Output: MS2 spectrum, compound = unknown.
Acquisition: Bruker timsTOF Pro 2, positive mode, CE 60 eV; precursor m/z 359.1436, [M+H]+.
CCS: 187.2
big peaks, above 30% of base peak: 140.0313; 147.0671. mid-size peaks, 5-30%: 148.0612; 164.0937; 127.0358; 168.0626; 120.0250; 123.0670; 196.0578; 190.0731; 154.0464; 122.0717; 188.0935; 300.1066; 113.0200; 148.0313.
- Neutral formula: C17H16F2N6O
- Name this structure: 1-(2,6-difluorophenyl)-4-({1,6-dimethyl-1H-pyrazolo[3,4-d]pyrimidin-4-yl}amino)pyrrolidin-2-one
- Molecular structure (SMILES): Cc1nc(NC2CC(=O)N(c3c(F)cccc3F)C2)c2cnn(C)c2n1
